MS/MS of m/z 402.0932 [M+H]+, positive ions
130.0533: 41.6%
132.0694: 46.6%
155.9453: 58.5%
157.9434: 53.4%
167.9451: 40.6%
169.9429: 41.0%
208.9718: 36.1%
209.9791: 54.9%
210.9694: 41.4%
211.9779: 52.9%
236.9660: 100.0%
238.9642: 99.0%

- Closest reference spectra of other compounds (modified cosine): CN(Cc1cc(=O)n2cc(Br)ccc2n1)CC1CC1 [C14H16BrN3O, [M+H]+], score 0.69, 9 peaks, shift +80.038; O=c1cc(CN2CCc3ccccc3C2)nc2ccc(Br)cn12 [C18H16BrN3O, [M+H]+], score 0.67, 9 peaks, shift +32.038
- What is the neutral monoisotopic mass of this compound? 401.0851
- Which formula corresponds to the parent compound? C18H20BrN5O
- MS2 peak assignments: 236.9660 C9H6BrN2O+, 209.9791 C8H7BrN2+, 132.0694 C8H8N2+
- SMILES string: Cc1nn(C)cc1C1CCCN1C(=O)c1c(C)nc2ccc(Br)cn12
- Molecule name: 4-(1-{6-bromo-2-methylimidazo[1,2-a]pyridine-3-carbonyl}pyrrolidin-2-yl)-1,3-dimethyl-1H-pyrazole
- Instrument: Bruker timsTOF Pro 2
- Which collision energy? 60 eV
- Collision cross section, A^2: 178.8
